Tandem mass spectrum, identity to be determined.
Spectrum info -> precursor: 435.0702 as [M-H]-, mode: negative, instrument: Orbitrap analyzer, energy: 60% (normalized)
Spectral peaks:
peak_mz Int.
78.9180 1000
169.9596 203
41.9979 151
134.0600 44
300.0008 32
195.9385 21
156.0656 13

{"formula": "C23H21BrN2O2", "smiles": "Cc1ccc(C(=O)NC(Cc2ccccc2)C(=O)Nc2ccc(Br)cc2)cc1"}
